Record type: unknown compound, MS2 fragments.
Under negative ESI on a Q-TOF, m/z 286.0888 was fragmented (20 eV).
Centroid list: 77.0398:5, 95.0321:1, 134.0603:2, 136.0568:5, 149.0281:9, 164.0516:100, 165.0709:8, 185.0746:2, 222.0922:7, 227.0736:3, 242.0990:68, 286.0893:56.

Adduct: [M-H]-. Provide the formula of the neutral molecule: C16H14FNO3. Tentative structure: CN(Cc1ccc(F)cc1)C(=O)c1cccc(C(=O)O)c1.
